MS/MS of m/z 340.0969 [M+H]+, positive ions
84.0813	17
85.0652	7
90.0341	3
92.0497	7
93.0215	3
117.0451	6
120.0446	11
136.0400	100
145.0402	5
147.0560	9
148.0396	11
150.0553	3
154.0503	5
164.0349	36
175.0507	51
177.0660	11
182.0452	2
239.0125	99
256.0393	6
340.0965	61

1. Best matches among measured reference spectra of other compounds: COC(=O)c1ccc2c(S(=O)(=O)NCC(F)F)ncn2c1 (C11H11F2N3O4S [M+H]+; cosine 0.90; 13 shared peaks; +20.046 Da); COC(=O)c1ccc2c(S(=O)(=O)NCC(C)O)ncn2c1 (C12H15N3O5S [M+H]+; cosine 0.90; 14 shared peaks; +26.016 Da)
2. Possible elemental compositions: C14H17N3O5S (+2.2 ppm), C17H16F3NOS (-2.5 ppm), C17H22ClNS2 (+4.1 ppm), C11H18F5NO3S (-9.2 ppm); 85 CHNOPSFCl formulas within 10 ppm
3. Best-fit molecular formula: C14H17N3O5S
4. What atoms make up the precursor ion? C14H18N3O5S+
5. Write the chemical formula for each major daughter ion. 256.0393 C9H10N3O4S+; 239.0125 C9H7N2O4S+; 177.0660 C9H9N2O2+; 175.0507 C9H7N2O2+; 147.0560 C8H7N2O+; 117.0451 C7H5N2+; 85.0652 C5H9O+; 84.0813 C5H10N+
6. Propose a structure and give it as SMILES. COC(=O)c1ccc2c(S(=O)(=O)NC3CCCOC3)ncn2c1
7. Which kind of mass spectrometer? Bruker timsTOF Pro 2
8. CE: stepped 20/40/60 eV
9. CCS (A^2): 174.0
